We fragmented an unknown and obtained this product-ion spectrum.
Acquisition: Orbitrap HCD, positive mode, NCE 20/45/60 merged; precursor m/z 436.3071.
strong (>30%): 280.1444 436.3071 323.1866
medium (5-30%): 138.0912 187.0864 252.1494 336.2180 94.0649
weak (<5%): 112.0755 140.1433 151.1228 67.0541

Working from [M+H]+: M = 436.3071 - 1.0073 = 435.2998 Da.
Exam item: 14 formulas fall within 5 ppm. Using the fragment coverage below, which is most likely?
C26H37N5O 0.0 ppm, 100%
C22H42FNO6 +0.5 ppm, 27%
C18H39ClFN9 -0.6 ppm, 81%
C18H41N7O3S +1.5 ppm, 42%
m/z 138.0912: C8H12NO+ (C26H37N5O); unassigned (C18H39ClFN9).
C26H37N5O is favoured by the fragmentation data (0.0 ppm; RDBE 11).
Assigned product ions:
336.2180 C20H26N5+, loss of C6H12O
323.1866 C19H23N4O+, loss of C7H15N
280.1444 C17H18N3O+, loss of C9H20N2
252.1494 C16H18N3+, loss of C10H20N2O
138.0912 C8H12NO+, loss of C18H26N4
Substructure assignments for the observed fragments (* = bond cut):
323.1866 *CCNC(=O)C1CCCN(c2ccc(-c3ccc(C)cc3)nn2)C1
280.1444 *C(=O)C1CCCN(c2ccc(-c3ccc(C)cc3)nn2)C1
252.1494 *C1CCCN(c2ccc(-c3ccc(C)cc3)nn2)C1
Result: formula C26H37N5O, SMILES Cc1ccc(-c2ccc(N3CCCC(C(=O)NCCN(C)C4CCCCC4)C3)nn2)cc1
